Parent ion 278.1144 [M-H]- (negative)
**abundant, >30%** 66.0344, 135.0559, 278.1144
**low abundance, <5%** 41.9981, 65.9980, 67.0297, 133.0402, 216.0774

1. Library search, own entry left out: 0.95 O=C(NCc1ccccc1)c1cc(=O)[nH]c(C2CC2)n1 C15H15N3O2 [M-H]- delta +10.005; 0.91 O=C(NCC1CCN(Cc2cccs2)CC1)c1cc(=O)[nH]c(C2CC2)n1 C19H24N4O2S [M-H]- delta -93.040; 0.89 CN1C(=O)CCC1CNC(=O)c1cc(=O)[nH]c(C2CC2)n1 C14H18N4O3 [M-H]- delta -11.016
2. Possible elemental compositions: C11H19F2N3OS (0.0 ppm), C13H17N3O4 (-0.8 ppm), C13H23ClFNS (-2.5 ppm), C8H17F4N3O3 (+3.8 ppm), C10H18FN3O5 (-4.9 ppm); 7 CHNOPSFCl formulas within 5 ppm
3. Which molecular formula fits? C13H17N3O4
4. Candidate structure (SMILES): O=C(NCC1COCCO1)c1cc(=O)[nH]c(C2CC2)n1
5. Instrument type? Orbitrap ID-X
6. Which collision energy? NCE 20/45/60 merged
